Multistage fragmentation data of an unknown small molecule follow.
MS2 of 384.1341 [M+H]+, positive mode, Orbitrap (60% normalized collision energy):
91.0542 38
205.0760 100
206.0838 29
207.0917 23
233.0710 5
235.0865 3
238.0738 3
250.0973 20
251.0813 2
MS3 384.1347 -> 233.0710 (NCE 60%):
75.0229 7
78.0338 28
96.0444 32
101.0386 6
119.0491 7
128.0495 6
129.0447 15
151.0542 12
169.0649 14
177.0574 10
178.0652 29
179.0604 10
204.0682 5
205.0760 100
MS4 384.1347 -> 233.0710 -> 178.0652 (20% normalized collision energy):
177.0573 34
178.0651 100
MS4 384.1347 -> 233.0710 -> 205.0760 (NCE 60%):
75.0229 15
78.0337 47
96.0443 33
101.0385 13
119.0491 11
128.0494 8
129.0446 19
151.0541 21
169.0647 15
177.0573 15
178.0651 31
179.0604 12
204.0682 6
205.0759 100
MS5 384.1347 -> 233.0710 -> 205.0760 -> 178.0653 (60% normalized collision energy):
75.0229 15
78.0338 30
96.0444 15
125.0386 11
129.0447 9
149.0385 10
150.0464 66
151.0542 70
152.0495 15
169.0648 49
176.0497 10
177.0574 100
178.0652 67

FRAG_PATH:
C23H18N3O3+ -(C8H9NO2)-> C15H9N2O+ -(C2HNO)-> C13H8N+
C23H18N3O3+ -(C8H9NO2)-> C15H9N2O+ -(CO)-> C14H9N2+ -(CHN)-> C13H8N+
1. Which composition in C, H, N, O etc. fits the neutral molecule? C23H17N3O3
2. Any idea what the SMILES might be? O=C(NC(C(=O)O)c1ccccc1)c1cc(-c2ccccn2)nc2ccccc12
